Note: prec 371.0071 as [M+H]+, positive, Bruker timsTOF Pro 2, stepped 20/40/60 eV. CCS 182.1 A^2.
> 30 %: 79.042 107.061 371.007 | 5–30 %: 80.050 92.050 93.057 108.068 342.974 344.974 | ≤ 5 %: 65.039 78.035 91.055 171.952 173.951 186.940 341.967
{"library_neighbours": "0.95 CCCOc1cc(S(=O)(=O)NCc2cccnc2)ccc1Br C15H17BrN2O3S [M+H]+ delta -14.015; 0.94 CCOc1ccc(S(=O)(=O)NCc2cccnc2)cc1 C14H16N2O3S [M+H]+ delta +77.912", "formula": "C14H15BrN2O3S", "precursor_ion": "C14H16BrN2O3S+", "smiles": "CCOc1cc(S(=O)(=O)NCc2cccnc2)ccc1Br"}
